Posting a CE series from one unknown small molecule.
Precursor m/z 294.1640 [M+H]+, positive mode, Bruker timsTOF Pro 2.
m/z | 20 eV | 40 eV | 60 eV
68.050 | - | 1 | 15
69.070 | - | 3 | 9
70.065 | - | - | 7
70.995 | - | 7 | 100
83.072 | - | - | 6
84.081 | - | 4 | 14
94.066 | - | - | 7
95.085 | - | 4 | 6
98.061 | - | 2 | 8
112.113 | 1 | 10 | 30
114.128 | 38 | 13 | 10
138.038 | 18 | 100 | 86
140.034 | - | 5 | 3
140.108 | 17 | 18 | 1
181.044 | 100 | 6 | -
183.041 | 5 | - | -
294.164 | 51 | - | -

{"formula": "C15H23N3OS", "smiles": "O=C(NCc1csc(C2CC2)n1)N1CCCCCCC1"}
